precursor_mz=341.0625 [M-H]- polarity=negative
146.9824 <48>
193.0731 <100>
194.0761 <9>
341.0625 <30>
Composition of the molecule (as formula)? C14H13ClF2N4O2
Structure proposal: O=C(NCC1CCOC1c1ncn[nH]1)c1c(F)ccc(F)c1Cl
Molecule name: 2-chloro-3,6-difluoro-N-{[(2S,3S)-2-(1H-1,2,4-triazol-5-yl)oxolan-3-yl]methyl}benzamide
Which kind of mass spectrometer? Bruker timsTOF Pro 2
Collision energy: 20 eV
CCS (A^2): 172.0
